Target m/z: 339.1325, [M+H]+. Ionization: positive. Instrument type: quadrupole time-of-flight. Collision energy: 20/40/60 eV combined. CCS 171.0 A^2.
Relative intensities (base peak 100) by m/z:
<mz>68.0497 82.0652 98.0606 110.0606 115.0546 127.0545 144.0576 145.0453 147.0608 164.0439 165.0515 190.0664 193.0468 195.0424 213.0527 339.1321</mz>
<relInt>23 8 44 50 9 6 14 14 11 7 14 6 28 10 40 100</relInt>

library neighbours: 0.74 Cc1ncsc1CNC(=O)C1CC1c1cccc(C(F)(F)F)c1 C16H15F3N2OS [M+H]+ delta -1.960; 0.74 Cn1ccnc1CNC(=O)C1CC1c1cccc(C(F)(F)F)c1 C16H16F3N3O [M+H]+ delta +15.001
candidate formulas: C17H17F3N2O2 (+3.0 ppm), C17H20F2N2OS (-3.6 ppm), C14H26O5S2 (+9.0 ppm); 70 CHNOPSFCl formulas within 10 ppm
formula: C17H17F3N2O2
smiles: Cc1noc(C)c1CNC(=O)C1CC1c1ccccc1C(F)(F)F
name: N-[(3,5-dimethyl-1,2-oxazol-4-yl)methyl]-2-[2-(trifluoromethyl)phenyl]cyclopropane-1-carboxamide
